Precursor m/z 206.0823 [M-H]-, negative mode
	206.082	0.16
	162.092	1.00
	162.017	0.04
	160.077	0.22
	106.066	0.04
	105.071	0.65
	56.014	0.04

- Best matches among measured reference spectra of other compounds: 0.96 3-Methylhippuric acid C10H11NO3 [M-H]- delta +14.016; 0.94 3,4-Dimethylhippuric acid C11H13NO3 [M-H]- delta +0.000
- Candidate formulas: C11H13NO3 (+0.2 ppm), C9H15F2NS (+1.2 ppm), C6H14ClN5O (+4.3 ppm)
- What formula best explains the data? C11H13NO3
- The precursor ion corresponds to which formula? C11H12NO3-
- Rings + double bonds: 6
- Putative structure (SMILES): c1(C)cc(C)cc(C(=O)NCC(=O)O)c1
- Molecule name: 3,5-dimethylbenzoic acid glycine
- Instrument: Orbitrap ID-X
- CE: NCE 30
